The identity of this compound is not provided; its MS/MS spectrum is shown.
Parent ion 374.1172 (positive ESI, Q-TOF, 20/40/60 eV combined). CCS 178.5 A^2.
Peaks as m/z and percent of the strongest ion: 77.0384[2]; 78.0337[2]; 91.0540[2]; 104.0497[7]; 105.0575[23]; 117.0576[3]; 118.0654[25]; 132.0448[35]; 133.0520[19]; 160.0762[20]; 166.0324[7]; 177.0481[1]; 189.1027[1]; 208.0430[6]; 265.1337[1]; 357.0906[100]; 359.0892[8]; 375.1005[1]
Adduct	[M+H]+
Formula	C18H19N3O4S
Smiles	CC(=O)N1CCc2ccc(S(=O)(=O)N(C)c3ccc(C(N)=O)cc3)cc21
